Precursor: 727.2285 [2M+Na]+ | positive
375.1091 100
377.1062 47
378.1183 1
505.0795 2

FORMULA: C17H21ClN2O4
INSTRUMENT: Bruker timsTOF Pro 2
COLLISION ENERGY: 20 eV
CCS: 256.9
